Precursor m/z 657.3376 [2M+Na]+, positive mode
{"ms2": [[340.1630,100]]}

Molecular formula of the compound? C17H23N3O3. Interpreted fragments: 340.1630 C17H23N3NaO3+. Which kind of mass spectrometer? Bruker timsTOF Pro 2. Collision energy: 40 eV. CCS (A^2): 254.7.
